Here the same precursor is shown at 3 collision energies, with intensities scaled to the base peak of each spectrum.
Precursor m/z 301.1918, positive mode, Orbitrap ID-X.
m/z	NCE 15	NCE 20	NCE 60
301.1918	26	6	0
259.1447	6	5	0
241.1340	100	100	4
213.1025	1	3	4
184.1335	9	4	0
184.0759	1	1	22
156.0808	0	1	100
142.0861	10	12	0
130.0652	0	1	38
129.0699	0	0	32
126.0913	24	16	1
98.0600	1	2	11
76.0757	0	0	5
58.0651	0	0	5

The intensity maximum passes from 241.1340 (C15H17N2O+) at low energy to 156.0808 (C11H10N+) at high energy.
Adduct: [M+H]+. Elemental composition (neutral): C18H24N2O2. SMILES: c1ccc2c(C3CCC(=O)N3CCCOC(C)C)c[nH]c2c1.
